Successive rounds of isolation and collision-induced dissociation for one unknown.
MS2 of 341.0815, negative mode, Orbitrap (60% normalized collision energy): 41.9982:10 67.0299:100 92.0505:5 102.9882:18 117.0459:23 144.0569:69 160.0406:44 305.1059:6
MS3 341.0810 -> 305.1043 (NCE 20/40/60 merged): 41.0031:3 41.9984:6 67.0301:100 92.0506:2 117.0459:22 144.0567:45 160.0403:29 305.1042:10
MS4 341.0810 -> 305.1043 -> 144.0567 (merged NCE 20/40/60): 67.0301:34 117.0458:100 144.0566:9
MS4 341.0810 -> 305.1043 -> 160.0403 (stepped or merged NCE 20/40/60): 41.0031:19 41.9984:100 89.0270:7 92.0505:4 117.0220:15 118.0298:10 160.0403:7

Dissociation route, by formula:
C17H14ClN4O2- -(ClH)-> C17H13N4O2- -(C9H7NO2)-> C8H6N3-
C17H14ClN4O2- -(ClH)-> C17H13N4O2- -(C8H7N3)-> C9H6NO2-
- By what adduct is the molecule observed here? [M+Cl]-
- Which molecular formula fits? C17H14N4O2
- Structure, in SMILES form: CC(=O)c1cccc(NC(=O)c2ccc(-n3cccn3)nc2)c1
